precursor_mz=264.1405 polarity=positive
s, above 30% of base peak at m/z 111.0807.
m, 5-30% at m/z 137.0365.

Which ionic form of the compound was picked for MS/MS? [M+H-H2O]+. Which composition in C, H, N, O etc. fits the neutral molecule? C15H20FNO3. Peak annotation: 111.0807 C7H11O+. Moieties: carboxylic acid, amide, benzene ring, aryl fluoride. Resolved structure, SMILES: CCC(CC)(CC(=O)O)NC(=O)c1ccc(F)cc1C. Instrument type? Bruker timsTOF Pro 2. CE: 20 eV. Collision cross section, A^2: 156.8.
